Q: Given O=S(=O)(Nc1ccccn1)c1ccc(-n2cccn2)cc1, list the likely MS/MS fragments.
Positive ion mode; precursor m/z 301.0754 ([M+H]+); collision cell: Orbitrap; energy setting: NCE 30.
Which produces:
207.022:100[C9H7N2O2S+] 235.098:57 159.055:56 143.060:47 301.075:43[C14H13N4O2S+] 94.052:31[C5H6N2+] 171.066:28 208.087:8 145.076:7[C9H9N2+] 62.018:7 157.006:4[C5H5N2O2S+] 237.114:3
